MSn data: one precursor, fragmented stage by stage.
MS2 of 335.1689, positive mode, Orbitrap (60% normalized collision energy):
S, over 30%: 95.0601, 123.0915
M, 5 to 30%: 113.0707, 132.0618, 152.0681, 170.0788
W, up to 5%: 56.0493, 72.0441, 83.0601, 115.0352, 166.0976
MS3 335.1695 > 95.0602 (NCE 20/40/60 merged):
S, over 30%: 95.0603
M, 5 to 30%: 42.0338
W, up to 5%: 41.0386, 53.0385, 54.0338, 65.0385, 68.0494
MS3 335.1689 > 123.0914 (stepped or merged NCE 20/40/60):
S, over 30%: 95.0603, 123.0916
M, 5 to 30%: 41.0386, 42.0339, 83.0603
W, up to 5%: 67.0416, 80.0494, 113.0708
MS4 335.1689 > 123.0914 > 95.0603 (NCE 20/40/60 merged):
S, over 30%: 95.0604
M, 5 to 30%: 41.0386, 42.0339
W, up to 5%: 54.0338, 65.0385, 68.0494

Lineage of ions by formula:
C14H22F3N4O2+ -(C9H15F3N2O2)-> C5H7N2+
C14H22F3N4O2+ -(C7H11F3N2O2)-> C7H11N2+ -(C2H4)-> C5H7N2+
{"adduct": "[M+H]+", "formula": "C14H21F3N4O2", "smiles": "C(=O)(NC(C)Cc1cc(C)[nH]n1)N1CCC(O)(C(F)(F)F)CC1"}
